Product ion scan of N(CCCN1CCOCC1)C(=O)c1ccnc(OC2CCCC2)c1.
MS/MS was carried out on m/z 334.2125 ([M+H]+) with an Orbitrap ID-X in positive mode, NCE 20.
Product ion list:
179.081,"4" <C9H11N2O2+>
247.144,"20" <C14H19N2O2+>
266.150,"5" <C13H20N3O3+>
334.212,"100" <C18H28N3O3+>
